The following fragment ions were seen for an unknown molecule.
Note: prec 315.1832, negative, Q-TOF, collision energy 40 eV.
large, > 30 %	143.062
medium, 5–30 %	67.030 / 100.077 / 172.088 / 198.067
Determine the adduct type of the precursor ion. [M-H]-
Elemental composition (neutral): C17H24N4O2
Which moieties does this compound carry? alcohol; urea; benzene ring; imidazole
What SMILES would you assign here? CCN(CC(C)(C)O)C(=O)NCc1cccc(-n2ccnc2)c1
So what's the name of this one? 3-ethyl-3-(2-hydroxy-2-methylpropyl)-1-{[3-(1H-imidazol-1-yl)phenyl]methyl}urea
